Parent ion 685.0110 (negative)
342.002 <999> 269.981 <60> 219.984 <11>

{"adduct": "[2M-H]-", "formula": "C11H12ClF2NO5S", "precursor_ion": "C22H23Cl2F4N2O10S2-", "rdbe": "5", "smiles": "C(CN(C)S(=O)(=O)c1cc(Cl)ccc1OC(F)F)C(=O)O", "instrument": "Bruker timsTOF Pro 2", "collision_energy": "20 eV", "ccs": "221.5"}
